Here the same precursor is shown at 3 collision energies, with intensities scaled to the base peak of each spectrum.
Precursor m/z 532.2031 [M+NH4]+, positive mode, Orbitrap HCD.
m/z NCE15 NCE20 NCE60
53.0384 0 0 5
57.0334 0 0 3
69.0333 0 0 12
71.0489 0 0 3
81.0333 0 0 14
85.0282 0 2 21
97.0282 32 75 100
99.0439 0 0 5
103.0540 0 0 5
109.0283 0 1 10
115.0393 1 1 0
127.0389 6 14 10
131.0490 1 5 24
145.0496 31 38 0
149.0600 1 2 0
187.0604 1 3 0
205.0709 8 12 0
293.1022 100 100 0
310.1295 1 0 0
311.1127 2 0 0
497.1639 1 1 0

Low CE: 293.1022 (C15H17O6+) most intense. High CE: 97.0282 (C5H5O2+) most intense.
Fragments	293.1022 C15H17O6+; 205.0709 C8H13O6+; 145.0496 C6H9O4+; 131.0490 C9H7O+; 127.0389 C6H7O3+; 109.0283 C6H5O2+; 97.0282 C5H5O2+; 85.0282 C4H5O2+
Formula	C23H30O13
Smiles	CC(=O)OCC1OC(OC2(CO)OC(CO)C(OC(=O)C=Cc3ccccc3)C2O)C(O)C(O)C1O
